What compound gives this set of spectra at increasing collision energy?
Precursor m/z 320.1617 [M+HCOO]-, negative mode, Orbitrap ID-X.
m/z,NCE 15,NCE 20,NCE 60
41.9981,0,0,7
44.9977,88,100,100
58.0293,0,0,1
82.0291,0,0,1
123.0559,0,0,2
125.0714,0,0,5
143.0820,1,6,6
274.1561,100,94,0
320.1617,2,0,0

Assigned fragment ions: 274.1561 C15H20N3O2-
Give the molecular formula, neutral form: C15H21N3O2
Structure, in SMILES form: O=C(CC1CNCC1O)NCc1cncc2c1CCC2
